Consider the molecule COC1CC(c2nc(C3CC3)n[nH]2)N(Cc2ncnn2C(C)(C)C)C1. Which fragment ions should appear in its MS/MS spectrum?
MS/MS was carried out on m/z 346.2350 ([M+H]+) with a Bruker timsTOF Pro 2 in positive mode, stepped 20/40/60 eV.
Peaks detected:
m/z (Th);Int.;label
80.050;0.03;C5H6N+
82.041;0.03;C3H4N3+
86.061;0.07;C4H8NO+
110.072;0.05;C5H8N3+
136.088;0.13;C7H10N3+
149.083;0.26;C7H9N4+
160.088;0.11;C9H10N3+
181.110;0.24;C8H13N4O+
189.115;0.10;C10H13N4+
221.141;1.00;C11H17N4O+
237.172;0.06;C12H21N4O+
290.173;0.59;C13H20N7O+
346.235;0.35;C17H28N7O+
Collision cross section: 185.2
